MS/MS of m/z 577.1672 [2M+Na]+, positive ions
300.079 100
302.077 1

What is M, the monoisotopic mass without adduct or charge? 277.0885. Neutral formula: C13H15N3O2S. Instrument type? Bruker timsTOF Pro 2. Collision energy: 20/40/60 eV combined. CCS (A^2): 220.3.
